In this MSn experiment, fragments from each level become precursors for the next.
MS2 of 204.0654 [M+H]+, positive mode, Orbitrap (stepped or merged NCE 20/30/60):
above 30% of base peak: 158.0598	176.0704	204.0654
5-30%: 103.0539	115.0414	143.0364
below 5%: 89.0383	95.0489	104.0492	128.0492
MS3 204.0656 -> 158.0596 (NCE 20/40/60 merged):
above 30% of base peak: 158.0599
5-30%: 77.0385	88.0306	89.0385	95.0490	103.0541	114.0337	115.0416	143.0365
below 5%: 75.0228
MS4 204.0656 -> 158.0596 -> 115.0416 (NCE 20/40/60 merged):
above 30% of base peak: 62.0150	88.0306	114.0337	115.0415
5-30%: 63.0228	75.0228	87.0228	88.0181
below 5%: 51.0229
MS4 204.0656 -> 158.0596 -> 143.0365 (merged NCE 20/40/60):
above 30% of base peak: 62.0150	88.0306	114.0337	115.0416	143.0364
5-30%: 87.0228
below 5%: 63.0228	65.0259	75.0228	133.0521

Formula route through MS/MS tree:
C11H10NO3+ -(CH2O2)-> C10H8NO+ -(C2H3O)-> C8H5N+
C11H10NO3+ -(CH2O2)-> C10H8NO+ -(CH3)-> C9H5NO+
{"formula": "C11H9NO3", "smiles": "COc1ccc2nc(C(=O)O)ccc2c1"}
